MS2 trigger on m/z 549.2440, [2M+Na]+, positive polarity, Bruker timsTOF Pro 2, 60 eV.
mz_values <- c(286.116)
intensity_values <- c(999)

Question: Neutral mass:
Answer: 263.1270
Question: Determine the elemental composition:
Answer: C13H17N3O3
Question: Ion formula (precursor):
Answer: C26H34N6NaO6+
